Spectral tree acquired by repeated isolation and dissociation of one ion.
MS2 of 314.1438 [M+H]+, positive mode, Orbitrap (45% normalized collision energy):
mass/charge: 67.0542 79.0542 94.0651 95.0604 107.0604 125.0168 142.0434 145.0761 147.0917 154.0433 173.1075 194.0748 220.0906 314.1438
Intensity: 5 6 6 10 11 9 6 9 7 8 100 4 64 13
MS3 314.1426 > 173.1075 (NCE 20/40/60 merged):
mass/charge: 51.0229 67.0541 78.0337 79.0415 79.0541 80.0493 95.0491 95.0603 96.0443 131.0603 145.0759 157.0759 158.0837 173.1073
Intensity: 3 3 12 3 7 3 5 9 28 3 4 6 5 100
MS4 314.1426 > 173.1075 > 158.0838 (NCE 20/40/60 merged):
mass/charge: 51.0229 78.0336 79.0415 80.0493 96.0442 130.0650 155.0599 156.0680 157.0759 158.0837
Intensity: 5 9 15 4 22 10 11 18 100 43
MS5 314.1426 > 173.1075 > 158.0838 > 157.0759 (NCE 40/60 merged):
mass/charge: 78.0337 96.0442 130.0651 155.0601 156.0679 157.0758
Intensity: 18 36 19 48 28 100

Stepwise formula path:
C16H20N5S+ -(C5H7N3S)-> C11H13N2+ -(CH3)-> C10H10N2+ -(H)-> C10H9N2+
What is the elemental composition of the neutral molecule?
C16H19N5S
Translate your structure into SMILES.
c1ccc(N2CC3CCN(c4nnc(C5CC5)s4)C3C2)nc1
